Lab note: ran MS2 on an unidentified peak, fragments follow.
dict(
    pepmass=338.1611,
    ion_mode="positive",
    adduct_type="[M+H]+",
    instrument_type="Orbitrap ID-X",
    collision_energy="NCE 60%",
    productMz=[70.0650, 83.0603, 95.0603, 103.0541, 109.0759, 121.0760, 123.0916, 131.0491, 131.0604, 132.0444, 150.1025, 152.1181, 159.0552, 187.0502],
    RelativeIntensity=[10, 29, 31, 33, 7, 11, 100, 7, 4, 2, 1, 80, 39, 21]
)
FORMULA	C18H19N5O2
SMILES	Cn1ccnc1C1CCN(C(=O)Cc2n[nH]c(=O)c3ccccc23)C1
